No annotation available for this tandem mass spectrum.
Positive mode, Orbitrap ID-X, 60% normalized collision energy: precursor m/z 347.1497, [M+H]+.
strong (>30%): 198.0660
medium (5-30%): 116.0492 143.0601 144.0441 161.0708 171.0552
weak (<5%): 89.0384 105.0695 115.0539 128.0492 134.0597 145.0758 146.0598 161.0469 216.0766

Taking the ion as [M+H]+, the neutral mass is 347.1497 - 1.0073 = 346.1424 Da.
38 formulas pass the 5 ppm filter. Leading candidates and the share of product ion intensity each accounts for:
C20H18N4O2 -1.6 ppm, 100%
C11H20FN8O2P -1.9 ppm, 100%
C13H15FN10O +2.9 ppm, 97%
C17H19FN4O3 -4.9 ppm, 100%
Coverage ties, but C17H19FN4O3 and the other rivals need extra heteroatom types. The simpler C20H18N4O2 is right (-1.6 ppm; RDBE 14).
How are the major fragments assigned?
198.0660 C11H8N3O+, loss of C9H11NO
171.0552 C10H7N2O+, loss of C10H12N2O
146.0598 C9H8NO+, loss of C11H11N3O
143.0601 C9H7N2+, loss of C11H12N2O2
116.0492 C8H6N+, loss of C12H13N3O2
Note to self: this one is O=C(Cn1c(-c2nnco2)cc2ccccc21)NCCc1ccccc1, C20H18N4O2.
